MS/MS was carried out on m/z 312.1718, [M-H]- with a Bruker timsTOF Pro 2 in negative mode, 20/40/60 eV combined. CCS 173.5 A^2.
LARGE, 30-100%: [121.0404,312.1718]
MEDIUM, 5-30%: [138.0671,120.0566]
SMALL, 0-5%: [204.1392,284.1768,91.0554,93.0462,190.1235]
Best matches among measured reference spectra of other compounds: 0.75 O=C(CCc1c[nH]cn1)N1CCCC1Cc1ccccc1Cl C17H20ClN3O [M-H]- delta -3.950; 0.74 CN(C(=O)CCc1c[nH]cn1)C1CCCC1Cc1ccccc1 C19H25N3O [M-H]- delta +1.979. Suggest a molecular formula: C18H23N3O2. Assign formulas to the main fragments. 204.1392 C13H18NO-, 138.0671 C6H8N3O-, 121.0404 C6H5N2O-, 120.0566 C6H6N3-. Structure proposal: O=C(CCc1c[nH]cn1)N1CCCC1(CO)Cc1ccccc1. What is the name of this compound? 1-[2-benzyl-2-(hydroxymethyl)pyrrolidin-1-yl]-3-(1H-imidazol-4-yl)propan-1-one.
